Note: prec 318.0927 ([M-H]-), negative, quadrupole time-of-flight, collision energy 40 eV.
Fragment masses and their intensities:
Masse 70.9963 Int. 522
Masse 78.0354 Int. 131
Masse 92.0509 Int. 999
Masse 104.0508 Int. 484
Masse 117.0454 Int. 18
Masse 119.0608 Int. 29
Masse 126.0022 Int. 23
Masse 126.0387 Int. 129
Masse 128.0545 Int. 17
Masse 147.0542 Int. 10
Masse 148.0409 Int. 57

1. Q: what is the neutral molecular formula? C15H17N3O3S
2. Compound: 2-[(2-ethyl-4-methyl-1,3-thiazol-5-yl)formamido]-3-(pyridin-4-yl)propanoic acid
3. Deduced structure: CCc1nc(C)c(C(=O)NC(Cc2ccncc2)C(=O)O)s1
